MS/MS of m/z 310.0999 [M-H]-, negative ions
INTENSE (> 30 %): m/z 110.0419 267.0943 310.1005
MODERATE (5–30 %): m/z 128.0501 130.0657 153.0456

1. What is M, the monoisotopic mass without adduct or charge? 311.1070
2. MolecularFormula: C17H14FN3O2
3. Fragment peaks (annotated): 267.0943 C16H12FN2O-; 153.0456 C10H5N2-; 130.0657 C9H8N-; 128.0501 C9H6N-; 110.0419 C6H5FN-
4. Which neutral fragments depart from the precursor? CHNO (isocyanic acid) to 267.0943
5. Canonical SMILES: c1ccc2[nH]cc(CC(=O)Nc3ccc(F)c(C(N)=O)c3)c2c1
6. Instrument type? Bruker timsTOF Pro 2
7. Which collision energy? 20/40/60 eV combined
8. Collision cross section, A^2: 170.2
